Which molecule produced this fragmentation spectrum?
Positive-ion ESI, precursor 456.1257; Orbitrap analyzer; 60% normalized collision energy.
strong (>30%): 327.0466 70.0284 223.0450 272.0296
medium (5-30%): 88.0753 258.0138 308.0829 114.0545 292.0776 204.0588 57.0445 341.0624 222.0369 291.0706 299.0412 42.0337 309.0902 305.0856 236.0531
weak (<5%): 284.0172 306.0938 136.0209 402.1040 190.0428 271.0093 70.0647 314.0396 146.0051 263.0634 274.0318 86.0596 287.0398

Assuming [M+H]+, what neutral mass results? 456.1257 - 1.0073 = 455.1184 Da.
144 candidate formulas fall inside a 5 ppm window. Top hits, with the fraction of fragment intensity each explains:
C22H22ClN5O2S +0.3 ppm, 98%
C17H19F2N7O4S -0.7 ppm, 95%
C21H22N5O3PS +0.7 ppm, 99%
C11H18F5N7O7 -0.8 ppm, 94%
The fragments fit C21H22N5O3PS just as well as C22H22ClN5O2S, but the true formula is C22H22ClN5O2S (+0.3 ppm, RDBE 14).
Given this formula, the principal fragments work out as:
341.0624 C17H14ClN4S+, loss of C5H9NO2
327.0466 C16H12ClN4S+, loss of C6H11NO2
272.0296 C15H11ClNS+, loss of C7H12N4O2
258.0138 C14H9ClNS+, loss of C8H14N4O2
223.0450 C14H9NS+, loss of C8H14ClN4O2
204.0588 C10H10N3S+, loss of C12H13ClN2O2
114.0545 C5H8NO2+, loss of C17H15ClN4S
88.0753 C4H10NO+, loss of C18H13ClN4OS
70.0284 C3H4NO+, loss of C19H19ClN4OS
Putative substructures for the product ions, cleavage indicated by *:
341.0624 *CCc1cc2c(s1)-n1c(C)nnc1CN=C2c1ccccc1Cl
327.0466 *Cc1cc2c(s1)-n1c(C)nnc1CN=C2c1ccccc1Cl
114.0545 *C(=O)N1CCOCC1
88.0753 *N1CCOCC1
Chemical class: Organoheterocyclic compounds > Thienodiazepines
The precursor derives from Apafant (C22H22ClN5O2S), SMILES Cc1nnc2n1-c1sc(CCC(=O)N3CCOCC3)cc1C(c1ccccc1Cl)=NC2.
